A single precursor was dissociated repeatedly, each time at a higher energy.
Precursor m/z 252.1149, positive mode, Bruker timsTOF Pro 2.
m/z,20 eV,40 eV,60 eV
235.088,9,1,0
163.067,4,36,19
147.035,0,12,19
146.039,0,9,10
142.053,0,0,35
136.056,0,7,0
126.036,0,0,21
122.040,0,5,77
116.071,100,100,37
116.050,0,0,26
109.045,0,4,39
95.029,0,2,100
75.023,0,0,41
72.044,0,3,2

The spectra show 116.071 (C5H10NO2+) as the strongest signal at low energy, with 95.029 (C6H4F+) taking its place at high energy.
Adduct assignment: [M+H]+
Label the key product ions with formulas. 163.067 C9H8FN2+, 147.035 C8H4FN2+, 146.039 C9H5FN+, 142.053 C9H6N2+, 122.040 C7H5FN+, 116.071 C5H10NO2+, 116.050 C8H6N+, 109.045 C7H6F+
Anyone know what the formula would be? C12H14FN3O2
What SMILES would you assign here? COCC(=O)NCCNc1cccc(F)c1C#N
